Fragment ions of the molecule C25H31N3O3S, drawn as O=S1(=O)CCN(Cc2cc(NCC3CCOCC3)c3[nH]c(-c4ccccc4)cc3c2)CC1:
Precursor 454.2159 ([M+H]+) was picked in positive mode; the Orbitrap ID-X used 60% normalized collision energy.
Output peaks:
Strong (>30%): 221.1075 [C15H13N2+]; 206.0965 [C15H12N+]; 222.1151; 69.0698 [C5H9+]; 67.0542 [C5H7+]
Medium (5-30%): 319.1804 [C21H23N2O+]; 97.0647 [C6H9O+]; 233.1076 [C16H13N2+]; 99.0804 [C6H11O+]; 208.1122 [C15H14N+]; 79.0541 [C6H7+]; 279.1494 [C18H19N2O+]; 234.1152; 207.1042; 81.0698 [C6H9+]; 194.0963 [C14H12N+]
